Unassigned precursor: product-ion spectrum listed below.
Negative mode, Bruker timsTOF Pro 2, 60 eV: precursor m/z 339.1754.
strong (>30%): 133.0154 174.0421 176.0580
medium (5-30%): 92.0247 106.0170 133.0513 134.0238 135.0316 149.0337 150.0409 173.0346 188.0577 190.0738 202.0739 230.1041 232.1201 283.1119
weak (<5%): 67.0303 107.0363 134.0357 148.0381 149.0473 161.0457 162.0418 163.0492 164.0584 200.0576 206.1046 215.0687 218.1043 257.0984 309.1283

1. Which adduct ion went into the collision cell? [M-H]-
2. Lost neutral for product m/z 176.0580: C8H15F2N
3. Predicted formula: C15H22F2N6O
4. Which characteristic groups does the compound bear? tertiary amine, piperazine, pyrazole, pyrimidine
5. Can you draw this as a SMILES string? CC(C)(C)n1ncc2c(=O)[nH]c(N3CCN(CC(F)F)CC3)nc21
